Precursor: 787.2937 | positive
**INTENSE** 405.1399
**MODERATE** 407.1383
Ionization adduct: [2M+Na]+
Q: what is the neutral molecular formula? C22H23FN2OS
MS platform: Bruker timsTOF Pro 2
Collision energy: 60 eV
CCS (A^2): 265.7
